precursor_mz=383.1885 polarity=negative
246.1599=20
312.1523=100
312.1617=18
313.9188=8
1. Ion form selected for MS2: [M-H]-
2. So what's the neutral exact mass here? 384.1962
3. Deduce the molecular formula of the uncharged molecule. C21H25FN4O2
4. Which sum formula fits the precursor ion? C21H24FN4O2-
5. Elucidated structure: CCNC(=O)N1CCN(C(C(=O)Nc2ccc(F)cc2)c2ccccc2)CC1
6. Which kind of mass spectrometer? Bruker timsTOF Pro 2
7. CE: 20/40/60 eV combined
8. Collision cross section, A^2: 206.6
